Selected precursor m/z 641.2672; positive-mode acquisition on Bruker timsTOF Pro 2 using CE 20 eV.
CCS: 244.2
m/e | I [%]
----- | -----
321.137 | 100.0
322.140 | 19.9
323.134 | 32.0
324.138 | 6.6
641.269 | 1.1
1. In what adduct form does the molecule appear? [2M+H]+
2. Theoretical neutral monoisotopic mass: 320.1292
3. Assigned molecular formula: C17H21ClN2O2
4. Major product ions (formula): 321.137 C17H22ClN2O2+
